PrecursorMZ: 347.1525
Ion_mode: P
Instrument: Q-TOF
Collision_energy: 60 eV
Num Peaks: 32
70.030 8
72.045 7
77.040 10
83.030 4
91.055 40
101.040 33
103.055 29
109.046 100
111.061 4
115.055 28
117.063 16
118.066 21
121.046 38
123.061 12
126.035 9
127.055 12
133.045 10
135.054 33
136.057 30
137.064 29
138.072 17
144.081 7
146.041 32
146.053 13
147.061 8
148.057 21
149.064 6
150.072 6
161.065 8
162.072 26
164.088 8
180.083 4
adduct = [M+H]+
formula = C17H19FN4O3
groups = urea; benzene ring; morpholine; aryl fluoride
smiles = O=C(NCc1nc(C2CC2)no1)N1CCOC(c2ccccc2F)C1
